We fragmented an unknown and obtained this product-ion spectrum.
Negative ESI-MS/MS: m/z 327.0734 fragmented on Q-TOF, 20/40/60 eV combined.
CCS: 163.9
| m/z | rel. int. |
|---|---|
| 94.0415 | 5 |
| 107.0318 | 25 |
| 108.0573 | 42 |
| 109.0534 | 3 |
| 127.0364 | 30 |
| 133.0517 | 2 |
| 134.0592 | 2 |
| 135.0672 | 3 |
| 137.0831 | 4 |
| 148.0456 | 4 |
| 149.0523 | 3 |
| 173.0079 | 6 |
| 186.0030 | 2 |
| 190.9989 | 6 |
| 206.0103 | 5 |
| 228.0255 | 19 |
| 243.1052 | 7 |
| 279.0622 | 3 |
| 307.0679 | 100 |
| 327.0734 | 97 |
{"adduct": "[M-H]-", "formula": "C13H14F2N4O2S", "smiles": "Cc1cc(S(=O)(=O)N2CCC(c3nnc[nH]3)C2)c(F)cc1F", "name": "3-[1-(2,4-difluoro-5-methylbenzenesulfonyl)pyrrolidin-3-yl]-4H-1,2,4-triazole"}
